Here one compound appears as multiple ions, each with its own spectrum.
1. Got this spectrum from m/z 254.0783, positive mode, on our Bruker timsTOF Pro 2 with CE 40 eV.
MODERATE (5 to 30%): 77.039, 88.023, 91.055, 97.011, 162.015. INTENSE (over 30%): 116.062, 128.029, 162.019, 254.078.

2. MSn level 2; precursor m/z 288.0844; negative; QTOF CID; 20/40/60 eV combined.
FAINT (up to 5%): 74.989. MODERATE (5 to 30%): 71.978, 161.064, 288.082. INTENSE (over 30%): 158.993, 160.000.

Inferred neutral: 289.0922 from 254.0783 as [M+H-2H2O]+, 289.0917 from 288.0844 as [M-H]-
{"formula": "C11H19N3O2S2", "fragments": "from the [M-H]- precursor, 161.064 C7H13O2S-; 160.000 C4H6N3S2-", "name": "1-(3-{[5-(ethylamino)-1,3,4-thiadiazol-2-yl]sulfanyl}-2-hydroxypropyl)cyclobutan-1-ol", "smiles": "S(CC(O)CC1(O)CCC1)c1nnc(NCC)s1"}
